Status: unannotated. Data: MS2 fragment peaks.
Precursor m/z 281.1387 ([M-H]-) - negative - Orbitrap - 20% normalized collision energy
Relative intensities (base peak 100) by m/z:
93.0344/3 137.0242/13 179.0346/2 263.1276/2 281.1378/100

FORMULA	C15H22O5
SMILES	Oc1cc(C(=O)O)ccc1C(C)(O)CCCC(C)(C)O
NAME	Hydroxysydonic acid
